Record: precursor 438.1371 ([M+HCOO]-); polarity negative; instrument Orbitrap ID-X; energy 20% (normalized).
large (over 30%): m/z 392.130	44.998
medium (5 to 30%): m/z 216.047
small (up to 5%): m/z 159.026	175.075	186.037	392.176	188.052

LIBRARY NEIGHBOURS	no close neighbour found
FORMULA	C23H23NO3S
PRECURSOR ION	C24H24NO5S-
SMILES	c1(OC)ccc2c(c1)CCCC2(O)CNC(=O)c1ccc(-c2ccsc2)cc1
NAME	N-[(1-hydroxy-6-methoxy-1,2,3,4-tetrahydronaphthalen-1-yl)methyl]-4-(thiophen-3-yl)benzamide
